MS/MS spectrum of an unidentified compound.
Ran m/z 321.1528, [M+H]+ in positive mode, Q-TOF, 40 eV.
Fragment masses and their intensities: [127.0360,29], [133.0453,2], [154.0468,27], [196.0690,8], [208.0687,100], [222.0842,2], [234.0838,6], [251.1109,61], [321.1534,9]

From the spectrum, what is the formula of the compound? C16H18F2N4O. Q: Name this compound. 1-{3-[(2,6-difluorophenyl)methyl]-5H,6H,7H,8H-[1,2,4]triazolo[4,3-a]pyrazin-7-yl}-2-methylpropan-1-one. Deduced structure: CC(C)C(=O)N1CCn2c(Cc3c(F)cccc3F)nnc2C1.
